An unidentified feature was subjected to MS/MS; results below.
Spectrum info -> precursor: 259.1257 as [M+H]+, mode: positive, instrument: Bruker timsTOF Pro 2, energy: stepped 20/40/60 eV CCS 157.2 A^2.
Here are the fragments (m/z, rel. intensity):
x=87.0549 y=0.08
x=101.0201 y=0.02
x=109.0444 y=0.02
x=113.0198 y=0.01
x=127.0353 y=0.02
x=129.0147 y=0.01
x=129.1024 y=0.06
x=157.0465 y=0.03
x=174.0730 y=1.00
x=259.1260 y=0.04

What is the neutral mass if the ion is [M+H]+? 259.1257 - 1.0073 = 258.1184 Da.
Even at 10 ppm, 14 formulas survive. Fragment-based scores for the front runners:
C12H16F2N2O2 +1.7 ppm, 100%
C15H15FN2O +6.1 ppm, 97%
C12H19FN2OS -6.9 ppm, 15%
Peak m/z 101.0201 is consistent with C5H3F2+, a subformula of C12H16F2N2O2 but not of C15H15FN2O.
Fragment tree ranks C12H16F2N2O2 first (+1.7 ppm, RDBE 5).
Subformula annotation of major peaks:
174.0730 C8H10F2NO+, loss of C4H7NO
129.1024 C6H13N2O+, loss of C6H4F2O
87.0549 C3H7N2O+, loss of C9H10F2O
Structural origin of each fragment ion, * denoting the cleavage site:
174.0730 *NCCOc1ccc(F)cc1F
129.1024 *CCNC(=O)NC(C)C
On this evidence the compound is 1-[2-(2,4-difluorophenoxy)ethyl]-3-(propan-2-yl)urea (C12H16F2N2O2), SMILES CC(C)NC(=O)NCCOc1ccc(F)cc1F.
